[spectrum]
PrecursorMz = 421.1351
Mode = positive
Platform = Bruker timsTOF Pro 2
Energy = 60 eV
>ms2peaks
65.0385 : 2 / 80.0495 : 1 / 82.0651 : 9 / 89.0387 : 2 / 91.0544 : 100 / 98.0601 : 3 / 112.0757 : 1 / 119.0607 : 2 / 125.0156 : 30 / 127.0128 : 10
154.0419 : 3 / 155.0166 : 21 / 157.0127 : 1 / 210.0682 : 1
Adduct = [M+H]+
Formula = C21H25ClN2O3S
Smiles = Cc1ccc(S(=O)(=O)N2CCC(C(=O)N(C)Cc3cccc(Cl)c3)CC2)cc1
Name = N-[(3-chlorophenyl)methyl]-N-methyl-1-(4-methylbenzenesulfonyl)piperidine-4-carboxamide
